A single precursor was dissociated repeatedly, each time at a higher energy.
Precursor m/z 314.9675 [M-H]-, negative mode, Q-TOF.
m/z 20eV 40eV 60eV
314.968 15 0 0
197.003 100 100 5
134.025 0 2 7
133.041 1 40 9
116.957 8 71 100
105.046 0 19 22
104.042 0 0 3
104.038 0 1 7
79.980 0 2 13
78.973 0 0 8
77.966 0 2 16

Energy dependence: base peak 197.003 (C7H5N2O3S-) at low CE -> 116.957 (C4H2ClS-) at high CE.
formula: C11H9ClN2O3S2
name: 3-chloro-N-(4-sulfamoylphenyl)thiophene-2-carboxamide
smiles: NS(=O)(=O)c1ccc(NC(=O)c2sccc2Cl)cc1
